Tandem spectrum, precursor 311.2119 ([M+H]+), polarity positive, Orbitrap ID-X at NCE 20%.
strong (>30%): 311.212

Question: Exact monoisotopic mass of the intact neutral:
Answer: 310.2045
Question: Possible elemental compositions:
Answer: C20H26N2O (+0.4 ppm), C12H28ClFN6 (-0.6 ppm), C17H27FN2O2 (-3.3 ppm); 7 CHNOPSFCl formulas within 5 ppm
Question: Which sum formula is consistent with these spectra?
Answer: C20H26N2O
